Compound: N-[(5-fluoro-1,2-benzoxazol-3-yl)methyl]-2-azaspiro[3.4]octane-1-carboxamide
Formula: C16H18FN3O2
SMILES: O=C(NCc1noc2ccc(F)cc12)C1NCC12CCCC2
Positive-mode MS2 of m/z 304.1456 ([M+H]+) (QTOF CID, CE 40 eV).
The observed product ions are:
mz        INTENSITY ion
77.0398   14
79.0552   26
81.0708   15        C6H9+
82.0680   4
91.0553   4
93.0707   8
95.0865   11        C7H11+
109.0657  35
110.0970  100       C7H12N+
122.0412  4         C7H5FN+
150.0358  15        C8H5FNO+
150.0926  5
